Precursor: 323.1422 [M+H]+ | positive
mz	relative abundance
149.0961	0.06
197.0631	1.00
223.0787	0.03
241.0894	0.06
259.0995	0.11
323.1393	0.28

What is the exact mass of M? 322.1351. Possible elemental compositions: C16H22N2O3S (-0.6 ppm), C15H24ClFO4 (+0.6 ppm), C10H21F3N2O6 (-0.8 ppm); 23 CHNOPSFCl formulas within 5 ppm. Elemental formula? C16H22N2O3S. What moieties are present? benzene ring, pyrazole. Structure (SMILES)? CCOc1ccc(C(C)(C)C)cc1S(=O)(=O)n1ccc(C)n1. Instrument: Orbitrap ID-X. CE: NCE 20%.
